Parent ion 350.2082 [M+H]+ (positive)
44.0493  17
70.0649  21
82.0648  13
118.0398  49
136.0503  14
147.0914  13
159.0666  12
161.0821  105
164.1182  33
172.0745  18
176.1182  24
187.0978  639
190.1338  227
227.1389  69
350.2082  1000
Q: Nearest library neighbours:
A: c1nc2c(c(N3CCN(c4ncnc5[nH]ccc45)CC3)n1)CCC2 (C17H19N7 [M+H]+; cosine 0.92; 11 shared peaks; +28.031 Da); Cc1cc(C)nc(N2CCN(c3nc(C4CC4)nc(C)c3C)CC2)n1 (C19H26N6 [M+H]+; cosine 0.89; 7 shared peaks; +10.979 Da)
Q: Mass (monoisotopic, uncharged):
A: 349.2015
Q: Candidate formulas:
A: C11H27N9O2S (+0.2 ppm), C18H33ClFNS (+0.8 ppm), C19H23N7 (-1.6 ppm), C17H32ClNO4 (-3.0 ppm); 13 CHNOPSFCl formulas within 5 ppm
Q: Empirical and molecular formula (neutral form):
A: C19H23N7
Q: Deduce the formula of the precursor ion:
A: C19H24N7+
Q: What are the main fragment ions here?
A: 190.1338 C11H16N3+; 187.0978 C10H11N4+; 161.0821 C8H9N4+
Q: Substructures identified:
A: piperazine; pyrimidine
Q: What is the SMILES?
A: Cc1nc(C2CC2)nc(N2CCN(c3ncnc4[nH]ccc34)CC2)c1C
Q: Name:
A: 2-cyclopropyl-4,5-dimethyl-6-(4-{7H-pyrrolo[2,3-d]pyrimidin-4-yl}piperazin-1-yl)pyrimidine
Q: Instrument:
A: Orbitrap ID-X
Q: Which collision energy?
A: stepped or merged NCE 20/45/60
